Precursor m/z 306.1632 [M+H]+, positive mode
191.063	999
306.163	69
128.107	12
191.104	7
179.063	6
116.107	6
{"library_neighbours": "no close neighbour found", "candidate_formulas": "C16H23N3OS (-0.9 ppm), C10H22F3N3O4 (-1.0 ppm), C11H23F4N3S (+3.4 ppm), C9H20FN9S (+4.2 ppm), C17H24NO2P (+4.8 ppm); 10 CHNOPSFCl formulas within 5 ppm", "formula": "C16H23N3OS", "smiles": "Cc1nc(C)c2c(C)c(CNCC3CCCCO3)sc2n1", "instrument": "Orbitrap ID-X", "collision_energy": "NCE 15"}
